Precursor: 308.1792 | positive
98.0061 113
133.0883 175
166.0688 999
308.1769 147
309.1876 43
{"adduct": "[M+H]+", "candidate_formulas": "C16H25N3OS (+0.3 ppm), C13H23F2N3O3 (+3.8 ppm), C14H30NO2PS (-5.1 ppm), C16H22FN3O2 (+7.5 ppm); 17 CHNOPSFCl formulas within 10 ppm", "formula": "C16H25N3OS", "fragments": "166.0688 C9H12NS+, 98.0061 C4H4NS+", "smiles": "CC(=O)NC1CCN(Cc2cnc(C3CCCC3)s2)CC1", "instrument": "Bruker timsTOF Pro 2", "collision_energy": "20 eV", "ccs": "177.9"}
